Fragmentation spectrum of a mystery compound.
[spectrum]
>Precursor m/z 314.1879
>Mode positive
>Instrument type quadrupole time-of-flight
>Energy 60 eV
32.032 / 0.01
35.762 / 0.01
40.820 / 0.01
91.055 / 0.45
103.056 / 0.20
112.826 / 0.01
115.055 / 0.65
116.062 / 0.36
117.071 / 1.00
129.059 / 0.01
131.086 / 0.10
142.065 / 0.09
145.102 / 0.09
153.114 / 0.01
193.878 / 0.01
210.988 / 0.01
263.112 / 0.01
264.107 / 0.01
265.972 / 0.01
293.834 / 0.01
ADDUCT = [M+H]+
FORMULA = C18H23N3O2
SMILES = C(C(=O)NC1CC(C)(C)CCc2ccccc21)c1nnc(C)o1
